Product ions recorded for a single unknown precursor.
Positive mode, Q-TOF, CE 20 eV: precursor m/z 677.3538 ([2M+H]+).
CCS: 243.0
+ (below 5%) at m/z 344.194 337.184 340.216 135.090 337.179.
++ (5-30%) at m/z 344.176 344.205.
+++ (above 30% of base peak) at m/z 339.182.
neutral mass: 338.1743
precursor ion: C38H45N8O4+
formula: C19H22N4O2
smiles: CC(NC(=O)NC1CCCc2c1cnn2C)c1cc2ccccc2o1
